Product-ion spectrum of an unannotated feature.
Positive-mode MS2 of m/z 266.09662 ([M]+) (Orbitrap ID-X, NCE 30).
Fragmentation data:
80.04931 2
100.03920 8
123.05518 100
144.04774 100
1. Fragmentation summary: 144.04774 C6H10NOS+; 123.05518 C6H7N2O+
2. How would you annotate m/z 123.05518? C6H7N2O+
3. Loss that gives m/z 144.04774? C6H6N2O
4. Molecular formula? C12H16N3O2S+
5. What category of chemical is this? Diazines / Pyrimidines and pyrimidine derivatives
6. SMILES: Cc1ncc(C[n+]2csc(CCO)c2C)c(=O)[nH]1
7. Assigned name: Oxythiamine
